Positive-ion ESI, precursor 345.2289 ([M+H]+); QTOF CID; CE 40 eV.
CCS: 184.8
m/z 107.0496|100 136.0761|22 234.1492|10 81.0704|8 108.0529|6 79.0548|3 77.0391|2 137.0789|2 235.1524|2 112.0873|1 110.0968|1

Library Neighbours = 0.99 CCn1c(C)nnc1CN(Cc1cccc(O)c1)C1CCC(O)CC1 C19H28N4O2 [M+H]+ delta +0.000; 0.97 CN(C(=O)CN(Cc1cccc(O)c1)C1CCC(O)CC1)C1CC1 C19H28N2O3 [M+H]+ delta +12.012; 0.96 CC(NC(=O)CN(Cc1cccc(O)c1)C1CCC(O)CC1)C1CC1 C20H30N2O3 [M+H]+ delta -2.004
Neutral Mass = 344.2212
Candidate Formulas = C19H28N4O2 (+1.2 ppm), C18H32O6 (+5.0 ppm), C19H33FO2S (+9.0 ppm); 23 CHNOPSFCl formulas within 10 ppm
Formula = C19H28N4O2
Fragments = 234.1492 C14H20NO2+, 136.0761 C8H10NO+, 107.0496 C7H7O+, 81.0704 C6H9+
Rdbe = 8
Smiles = CCc1nnc(CN(Cc2cccc(O)c2)C2CCC(O)CC2)n1C
